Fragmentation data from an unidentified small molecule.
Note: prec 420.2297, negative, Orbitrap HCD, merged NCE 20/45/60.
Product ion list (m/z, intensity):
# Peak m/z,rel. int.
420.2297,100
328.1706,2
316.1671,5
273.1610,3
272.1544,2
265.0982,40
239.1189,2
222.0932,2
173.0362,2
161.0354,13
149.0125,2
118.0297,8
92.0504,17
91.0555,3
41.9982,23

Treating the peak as [M-H]- leaves a neutral of 420.2297 + 1.0073 = 421.2370 Da.
Even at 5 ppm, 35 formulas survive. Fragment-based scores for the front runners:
C25H31N3O3 +1.0 ppm, 100%
C21H35F3NO2P +2.9 ppm, 92%
C20H32ClN7O +3.1 ppm, 97%
On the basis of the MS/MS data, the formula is C25H31N3O3 (+1.0 ppm; 12 rings and double bonds).
Top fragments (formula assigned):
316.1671 C17H22N3O3-, loss of C8H8
265.0982 C16H13N2O2-, loss of C9H17NO
161.0354 C8H5N2O2-, loss of C17H25NO
118.0297 C7H4NO-, loss of C18H26N2O2
92.0504 C6H6N-, loss of C19H24N2O3
41.9982 CNO-, loss of C24H30N2O2; cyanate
Substructure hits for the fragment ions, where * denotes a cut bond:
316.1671 *NC(=O)c1ccc(NC(=O)N2CCC(C3CCOCC3)C2)cc1
265.0982 *C(=O)Nc1ccc(C(=O)NCCc2ccccc2)cc1
161.0354 *NC(=O)c1ccc(NC(*)=O)cc1
92.0504 *Nc1ccc(*)cc1
Match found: C25H31N3O3 / O=C(NCCc1ccccc1)c1ccc(NC(=O)N2CCC(C3CCOCC3)C2)cc1
